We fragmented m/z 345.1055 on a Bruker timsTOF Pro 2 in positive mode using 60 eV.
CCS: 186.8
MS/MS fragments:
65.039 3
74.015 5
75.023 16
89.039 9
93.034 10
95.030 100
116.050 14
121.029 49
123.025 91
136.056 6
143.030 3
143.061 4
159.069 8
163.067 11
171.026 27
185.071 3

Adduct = [M+H]+
Precursor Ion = C18H15F2N2O3+
Fragments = 171.026 C8H5F2O2+, 121.029 C7H5O2+, 116.050 C8H6N+, 95.030 C6H4F+, 75.023 C6H3+
Formula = C18H14F2N2O3
Smiles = Cc1ncc(-c2ccc(NC(=O)c3ccccc3OC(F)F)cc2)o1
